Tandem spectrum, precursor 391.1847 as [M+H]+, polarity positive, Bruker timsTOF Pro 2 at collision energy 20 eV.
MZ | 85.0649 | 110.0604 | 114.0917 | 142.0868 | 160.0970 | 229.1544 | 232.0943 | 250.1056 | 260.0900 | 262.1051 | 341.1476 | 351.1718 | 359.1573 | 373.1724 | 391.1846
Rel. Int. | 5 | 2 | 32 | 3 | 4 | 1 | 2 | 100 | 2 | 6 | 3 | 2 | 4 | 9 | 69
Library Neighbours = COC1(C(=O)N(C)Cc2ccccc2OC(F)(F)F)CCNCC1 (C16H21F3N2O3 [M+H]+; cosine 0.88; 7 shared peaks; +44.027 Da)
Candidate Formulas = C18H25F3N2O4 (+2.0 ppm), C23H25F3O2 (-8.3 ppm), C16H33ClF2N2S2 (+8.3 ppm); 102 CHNOPSFCl formulas within 10 ppm
Formula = C18H25F3N2O4
Fragments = 373.1724 C18H24F3N2O3+; 262.1051 C12H15F3NO2+; 250.1056 C11H15F3NO2+; 114.0917 C6H12NO+; 85.0649 C5H9O+
Smiles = COC1(C(=O)N(C)CC(O)COc2ccc(C(F)(F)F)cc2)CCNCC1
